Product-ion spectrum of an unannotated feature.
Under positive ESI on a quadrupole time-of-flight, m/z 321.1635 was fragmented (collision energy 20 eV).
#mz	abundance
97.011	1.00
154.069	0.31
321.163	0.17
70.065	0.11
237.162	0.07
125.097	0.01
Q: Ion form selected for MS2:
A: [M+H]+
Q: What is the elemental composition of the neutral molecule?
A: C17H24N2O2S
Q: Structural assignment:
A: CC1(C)C(NC(=O)N(Cc2cccs2)C2CC2)C2CCOC21
